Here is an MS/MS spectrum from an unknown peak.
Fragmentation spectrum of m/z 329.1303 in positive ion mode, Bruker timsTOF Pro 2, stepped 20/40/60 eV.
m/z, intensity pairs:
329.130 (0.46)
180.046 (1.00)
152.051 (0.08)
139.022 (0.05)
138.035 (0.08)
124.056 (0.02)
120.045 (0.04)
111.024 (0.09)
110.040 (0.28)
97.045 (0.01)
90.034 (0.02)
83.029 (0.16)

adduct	[M+H]+
formula	C18H17FN2O3
name	N-[4-fluoro-3-(3-methyl-3,4-dihydro-2H-1,4-benzoxazine-4-carbonyl)phenyl]acetamide
smiles	CC(=O)Nc1ccc(F)c(C(=O)N2c3ccccc3OCC2C)c1
